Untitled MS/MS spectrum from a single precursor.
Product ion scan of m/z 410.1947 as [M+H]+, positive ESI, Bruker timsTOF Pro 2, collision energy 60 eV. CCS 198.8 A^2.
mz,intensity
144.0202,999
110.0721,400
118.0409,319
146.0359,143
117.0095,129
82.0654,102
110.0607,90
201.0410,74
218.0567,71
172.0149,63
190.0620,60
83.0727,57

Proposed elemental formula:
C20H23N7O3
Give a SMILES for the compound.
CCOC(=O)c1cnn2c(C(=O)N3CCC(N(C)c4cccnn4)CC3)ccnc12
